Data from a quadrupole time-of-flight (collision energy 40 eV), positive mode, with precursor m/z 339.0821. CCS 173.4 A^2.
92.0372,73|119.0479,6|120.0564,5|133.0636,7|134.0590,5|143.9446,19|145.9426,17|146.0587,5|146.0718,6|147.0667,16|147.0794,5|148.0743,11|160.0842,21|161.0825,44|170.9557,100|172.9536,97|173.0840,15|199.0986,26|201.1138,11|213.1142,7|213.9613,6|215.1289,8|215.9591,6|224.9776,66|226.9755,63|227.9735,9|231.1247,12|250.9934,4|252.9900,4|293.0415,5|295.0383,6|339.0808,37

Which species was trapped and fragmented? [M+H]+
Determine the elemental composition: C14H19BrN4O
Formula, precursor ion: C14H20BrN4O+
Inferred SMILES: CCOC1(C)CCN(c2nnc3ccc(Br)cn23)CC1
